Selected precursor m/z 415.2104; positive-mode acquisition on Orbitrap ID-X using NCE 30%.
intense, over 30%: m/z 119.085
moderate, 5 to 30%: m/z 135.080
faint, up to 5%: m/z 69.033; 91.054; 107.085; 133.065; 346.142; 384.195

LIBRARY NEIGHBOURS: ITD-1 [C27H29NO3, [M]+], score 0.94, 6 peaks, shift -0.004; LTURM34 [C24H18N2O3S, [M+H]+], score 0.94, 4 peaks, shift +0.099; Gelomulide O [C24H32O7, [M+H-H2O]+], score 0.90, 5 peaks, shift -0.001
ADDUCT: [M+H-H2O]+
NEUTRAL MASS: 432.2148
CANDIDATE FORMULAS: C20H36F4OS2 (-1.6 ppm), C24H32O7 (-2.6 ppm), C18H36ClF2N2O3P (+3.9 ppm); 64 CHNOPSFCl formulas within 5 ppm
FORMULA: C24H32O7
